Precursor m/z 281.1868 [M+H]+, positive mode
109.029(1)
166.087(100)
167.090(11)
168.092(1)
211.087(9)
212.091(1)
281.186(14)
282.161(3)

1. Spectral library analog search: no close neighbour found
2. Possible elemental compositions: C8H24N8OS (+0.5 ppm), C15H24N2O3 (+3.0 ppm), C13H26F2N2S (+3.7 ppm); 14 CHNOPSFCl formulas within 10 ppm
3. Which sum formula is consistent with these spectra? C15H24N2O3
4. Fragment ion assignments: 166.087 C9H12NO2+
5. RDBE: 5
6. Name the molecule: N-{2-[(2R,6S)-2,6-dimethylmorpholin-4-yl]ethyl}-N,2-dimethylfuran-3-carboxamide
7. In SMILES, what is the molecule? Cc1occc1C(=O)N(C)CCN1CC(C)OC(C)C1
8. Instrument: Bruker timsTOF Pro 2
9. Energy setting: 20 eV
10. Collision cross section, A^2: 165.7
